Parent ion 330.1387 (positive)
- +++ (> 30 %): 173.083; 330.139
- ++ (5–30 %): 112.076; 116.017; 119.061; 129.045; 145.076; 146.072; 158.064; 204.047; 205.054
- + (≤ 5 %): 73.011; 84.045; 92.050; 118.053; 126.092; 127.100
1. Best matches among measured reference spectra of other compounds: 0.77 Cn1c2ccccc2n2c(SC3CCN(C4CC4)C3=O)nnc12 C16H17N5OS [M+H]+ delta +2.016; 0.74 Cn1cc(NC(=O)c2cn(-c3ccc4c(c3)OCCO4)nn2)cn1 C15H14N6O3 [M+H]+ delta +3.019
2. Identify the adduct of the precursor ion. [M+H]+
3. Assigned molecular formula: C16H19N5OS
4. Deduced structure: C1(Sc2nnc3n(C)c4ccccc4n23)CCN(C(C)C)C1=O
5. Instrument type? Bruker timsTOF Pro 2
6. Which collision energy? 20/40/60 eV combined
7. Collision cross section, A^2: 176.1
